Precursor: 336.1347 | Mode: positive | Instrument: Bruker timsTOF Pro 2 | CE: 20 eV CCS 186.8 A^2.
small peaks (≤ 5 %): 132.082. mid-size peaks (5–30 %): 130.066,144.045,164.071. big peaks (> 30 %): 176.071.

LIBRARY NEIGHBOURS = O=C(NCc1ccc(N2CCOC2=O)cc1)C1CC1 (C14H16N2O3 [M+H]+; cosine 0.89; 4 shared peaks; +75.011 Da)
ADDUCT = [M+H]+
FORMULA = C19H17N3O3
FRAGMENTS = 176.071 C10H10NO2+, 144.045 C9H6NO+, 130.066 C9H8N+
SMILES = N1(c2ccc(CNC(=O)c3cc4ccccc4[nH]3)cc2)CCOC1=O
NAME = N-{[4-(2-oxo-1,3-oxazolidin-3-yl)phenyl]methyl}-1H-indole-2-carboxamide
